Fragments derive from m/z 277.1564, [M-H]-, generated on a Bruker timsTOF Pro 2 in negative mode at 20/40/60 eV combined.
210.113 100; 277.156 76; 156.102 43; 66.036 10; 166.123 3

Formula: C15H22N2O3
Precursor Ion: C15H21N2O3-
Rdbe: 6
Groups: carboxylic acid, amide, piperidine
Smiles: O=C(O)CCC1CCCN(C(=O)CCn2cccc2)C1
Name: 3-{1-[3-(1H-pyrrol-1-yl)propanoyl]piperidin-3-yl}propanoic acid
